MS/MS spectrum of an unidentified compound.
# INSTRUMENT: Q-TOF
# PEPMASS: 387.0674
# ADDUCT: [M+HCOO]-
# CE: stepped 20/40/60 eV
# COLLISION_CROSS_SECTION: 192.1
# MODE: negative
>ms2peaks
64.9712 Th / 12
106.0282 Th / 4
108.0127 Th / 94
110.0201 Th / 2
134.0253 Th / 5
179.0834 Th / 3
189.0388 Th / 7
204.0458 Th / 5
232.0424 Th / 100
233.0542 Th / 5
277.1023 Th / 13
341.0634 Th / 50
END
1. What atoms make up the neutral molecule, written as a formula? C14H18N2O4S2
2. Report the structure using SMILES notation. Cc1ccc(CNC(=O)c2cc(S(=O)(=O)N(C)C)oc2C)s1
3. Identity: 5-(dimethylsulfamoyl)-2-methyl-N-[(5-methylthiophen-2-yl)methyl]furan-3-carboxamide
